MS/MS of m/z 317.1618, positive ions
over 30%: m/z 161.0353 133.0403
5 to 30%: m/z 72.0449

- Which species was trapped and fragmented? [M+H]+
- Calculate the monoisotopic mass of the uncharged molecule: 316.1535
- Formula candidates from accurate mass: C9H26ClN6O2P (+0.6 ppm), C16H20N4O3 (+3.1 ppm), C11H21ClN8O (+5.8 ppm), C9H17FN10O2 (+8.0 ppm), C13H21F5N2O (-9.1 ppm); 35 CHNOPSFCl formulas within 10 ppm
- Formula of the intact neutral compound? C16H20N4O3
- Which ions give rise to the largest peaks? 161.0353 C8H5N2O2+; 133.0403 C7H5N2O+; 72.0449 C3H6NO+
- Which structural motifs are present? phenol; urea; benzene ring; piperidine
- Structure, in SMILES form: CN(C)C(=O)N1CCC(c2nc(-c3ccc(O)cc3)no2)CC1
- Instrument: Bruker timsTOF Pro 2
- Collision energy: 40 eV
